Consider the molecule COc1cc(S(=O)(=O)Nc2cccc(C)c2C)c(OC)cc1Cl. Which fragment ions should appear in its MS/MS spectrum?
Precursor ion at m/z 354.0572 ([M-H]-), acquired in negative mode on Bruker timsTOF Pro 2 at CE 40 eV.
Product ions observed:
120.082  50
154.990  31
156.969  16
170.986  19
170.991  2
224.072  35
234.983  4
242.037  20
243.044  5
243.047  3
260.049  100
354.055  8
Collision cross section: 178.5
